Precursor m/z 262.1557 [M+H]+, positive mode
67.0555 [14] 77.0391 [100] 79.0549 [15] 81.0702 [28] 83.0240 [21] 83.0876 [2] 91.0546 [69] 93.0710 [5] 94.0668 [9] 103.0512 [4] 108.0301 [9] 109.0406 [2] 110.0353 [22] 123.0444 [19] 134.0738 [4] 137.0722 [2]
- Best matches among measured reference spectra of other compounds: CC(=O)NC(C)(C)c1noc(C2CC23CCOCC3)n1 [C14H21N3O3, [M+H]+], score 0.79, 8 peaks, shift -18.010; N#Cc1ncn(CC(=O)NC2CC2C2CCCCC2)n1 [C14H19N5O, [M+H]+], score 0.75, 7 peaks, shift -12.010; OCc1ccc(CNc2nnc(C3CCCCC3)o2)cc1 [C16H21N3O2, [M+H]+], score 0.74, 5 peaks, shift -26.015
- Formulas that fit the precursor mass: C11H20FN3O3 (-1.7 ppm), C14H19N3O2 (+2.7 ppm), C9H19F4N3O (+7.7 ppm), C7H16FN9O (+8.6 ppm); 8 CHNOPSFCl formulas within 10 ppm
- What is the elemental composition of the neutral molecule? C14H19N3O2
- Annotate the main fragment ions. 134.0738 C7H8N3+, 110.0353 C4H4N3O+, 94.0668 C6H8N+, 83.0240 C3H3N2O+, 81.0702 C6H9+, 67.0555 C5H7+
- What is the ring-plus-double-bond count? 7
- Top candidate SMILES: CCCc1nc(-c2noc(C3CC3CCC)n2)co1
- State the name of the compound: 3-(2-propyl-1,3-oxazol-4-yl)-5-[(1R,2R)-2-propylcyclopropyl]-1,2,4-oxadiazole
- MS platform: Bruker timsTOF Pro 2
- Which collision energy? 60 eV
- Collision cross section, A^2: 170.1
